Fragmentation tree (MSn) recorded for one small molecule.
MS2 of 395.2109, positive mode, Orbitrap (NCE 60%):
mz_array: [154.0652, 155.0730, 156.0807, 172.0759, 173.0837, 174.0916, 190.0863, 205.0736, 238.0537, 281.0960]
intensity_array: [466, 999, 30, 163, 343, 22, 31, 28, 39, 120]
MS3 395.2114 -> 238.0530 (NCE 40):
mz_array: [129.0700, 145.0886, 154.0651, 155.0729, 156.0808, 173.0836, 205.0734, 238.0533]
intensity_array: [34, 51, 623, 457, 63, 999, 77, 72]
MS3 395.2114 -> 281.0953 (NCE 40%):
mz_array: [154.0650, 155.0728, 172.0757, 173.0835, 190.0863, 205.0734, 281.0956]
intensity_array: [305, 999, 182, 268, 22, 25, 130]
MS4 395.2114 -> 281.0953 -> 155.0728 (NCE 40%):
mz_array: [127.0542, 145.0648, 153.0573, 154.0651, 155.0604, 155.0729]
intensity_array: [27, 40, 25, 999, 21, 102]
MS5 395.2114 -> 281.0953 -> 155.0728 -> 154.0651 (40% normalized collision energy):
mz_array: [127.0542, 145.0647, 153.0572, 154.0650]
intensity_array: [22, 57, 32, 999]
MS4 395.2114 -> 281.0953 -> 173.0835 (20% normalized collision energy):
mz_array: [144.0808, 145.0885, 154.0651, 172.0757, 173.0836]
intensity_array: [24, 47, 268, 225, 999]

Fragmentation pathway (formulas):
C19H31N4O3S+ -(C8H19N3)-> C11H12NO3S+
C19H31N4O3S+ -(C6H14N2)-> C13H17N2O3S+ -(C2H6NO2S)-> C11H11NO+
Question: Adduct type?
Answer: [M+H]+
Question: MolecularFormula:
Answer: C19H30N4O3S
Question: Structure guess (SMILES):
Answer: CNC1CCCN(C(=O)c2cc(S(=O)(=O)N(C)C)ccc2N2CCCC2)C1
